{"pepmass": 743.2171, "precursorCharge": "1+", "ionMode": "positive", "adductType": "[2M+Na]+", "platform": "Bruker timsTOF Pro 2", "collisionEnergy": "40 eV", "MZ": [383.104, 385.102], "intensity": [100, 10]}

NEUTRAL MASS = 360.1144
FORMULA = C18H20N2O4S
